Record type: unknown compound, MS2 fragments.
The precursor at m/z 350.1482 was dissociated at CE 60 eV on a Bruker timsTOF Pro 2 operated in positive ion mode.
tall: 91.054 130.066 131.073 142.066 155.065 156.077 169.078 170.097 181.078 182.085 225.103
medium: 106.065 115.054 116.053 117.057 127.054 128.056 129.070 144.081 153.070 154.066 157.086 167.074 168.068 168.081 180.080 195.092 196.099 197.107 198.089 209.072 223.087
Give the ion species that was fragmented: [M+H]+
Deduce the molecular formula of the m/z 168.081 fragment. C12H10N+
Chemical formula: C18H18F3N3O
Enter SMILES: Cc1ccccc1-n1nc(C(=O)N2CCC2C(F)(F)F)c2c1CCC2
Structure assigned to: 1-[1-(2-methylphenyl)-1H,4H,5H,6H-cyclopenta[c]pyrazole-3-carbonyl]-2-(trifluoromethyl)azetidine
